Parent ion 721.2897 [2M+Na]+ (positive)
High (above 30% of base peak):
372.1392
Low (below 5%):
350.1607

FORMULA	C19H21F2NO3
INSTRUMENT	Bruker timsTOF Pro 2
COLLISION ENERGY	stepped 20/40/60 eV
CCS	260.7
